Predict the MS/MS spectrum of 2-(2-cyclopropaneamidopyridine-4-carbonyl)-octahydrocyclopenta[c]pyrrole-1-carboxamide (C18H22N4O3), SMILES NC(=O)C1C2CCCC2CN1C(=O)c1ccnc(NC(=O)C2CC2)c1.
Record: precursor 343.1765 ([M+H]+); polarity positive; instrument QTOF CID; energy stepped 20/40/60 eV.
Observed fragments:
strong (>30%): 189.0668 298.1552
medium (5-30%): 161.0718 343.1764
weak (<5%): 69.0342 121.0406 230.1297 326.1491
Ion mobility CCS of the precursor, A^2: 188.7
